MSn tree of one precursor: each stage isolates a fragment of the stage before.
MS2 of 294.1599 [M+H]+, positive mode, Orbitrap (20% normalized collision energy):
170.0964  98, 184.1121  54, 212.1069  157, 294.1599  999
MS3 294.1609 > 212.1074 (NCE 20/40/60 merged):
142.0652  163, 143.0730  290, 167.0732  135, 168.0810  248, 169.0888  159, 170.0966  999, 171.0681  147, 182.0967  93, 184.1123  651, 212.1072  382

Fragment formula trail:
C18H20N3O+ -(C4H6N2)-> C14H14NO+
Suggest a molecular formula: C18H19N3O. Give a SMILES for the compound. Cc1nccn1CC1CCc2c(c3ccccc3n2C)C1=O. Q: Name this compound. ondansetron.
